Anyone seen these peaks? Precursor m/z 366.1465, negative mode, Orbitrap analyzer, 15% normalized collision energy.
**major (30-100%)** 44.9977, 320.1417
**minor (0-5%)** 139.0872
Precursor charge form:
[M+HCOO]-
Molecular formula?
C16H20FN3O3
SMILES:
COc1cc(F)cc(CNC(=O)N2CCN(C3CC3)C(=O)C2)c1
